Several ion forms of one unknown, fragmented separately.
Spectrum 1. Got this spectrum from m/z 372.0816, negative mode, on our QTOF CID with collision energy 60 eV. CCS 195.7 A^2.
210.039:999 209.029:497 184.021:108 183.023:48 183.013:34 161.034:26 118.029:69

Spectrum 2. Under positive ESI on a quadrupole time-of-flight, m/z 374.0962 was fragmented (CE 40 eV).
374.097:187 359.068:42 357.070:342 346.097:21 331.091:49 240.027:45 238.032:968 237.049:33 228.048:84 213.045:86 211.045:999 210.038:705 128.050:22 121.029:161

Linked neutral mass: 373.0889 from 372.0816 as [M-H]-; 373.0889 from 374.0962 as [M+H]+
Formula	C21H15N3O2S
Fragments	from the [M+H]+ precursor, 357.070 C21H13N2O2S+, 331.091 C20H15N2OS+, 238.032 C14H8NOS+, 211.045 C13H9NS+, 210.038 C13H8NS+
Smiles	c1cc(C(N)=O)ccc1NC(=O)c1cc(-c2cccs2)nc2ccccc12
